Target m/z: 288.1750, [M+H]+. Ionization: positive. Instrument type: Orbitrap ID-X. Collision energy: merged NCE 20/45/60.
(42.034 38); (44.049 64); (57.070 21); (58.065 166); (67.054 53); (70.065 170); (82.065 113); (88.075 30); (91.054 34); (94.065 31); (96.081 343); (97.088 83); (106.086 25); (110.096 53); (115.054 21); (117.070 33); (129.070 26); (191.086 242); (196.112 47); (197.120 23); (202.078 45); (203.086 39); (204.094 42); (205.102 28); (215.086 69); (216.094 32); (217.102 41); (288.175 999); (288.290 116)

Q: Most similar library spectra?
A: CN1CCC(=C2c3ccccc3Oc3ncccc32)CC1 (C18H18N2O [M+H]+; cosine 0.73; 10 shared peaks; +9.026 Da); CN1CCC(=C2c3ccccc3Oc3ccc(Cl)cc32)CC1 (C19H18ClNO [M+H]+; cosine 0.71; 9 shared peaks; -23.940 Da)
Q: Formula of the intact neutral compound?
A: C21H21N
Q: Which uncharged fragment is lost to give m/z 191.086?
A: C6H11N
Q: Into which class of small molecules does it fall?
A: Dibenzocycloheptenes
Q: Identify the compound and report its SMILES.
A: CN1CCC(=C2c3ccccc3C=Cc3ccccc32)CC1
Q: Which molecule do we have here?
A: Cyproheptadine
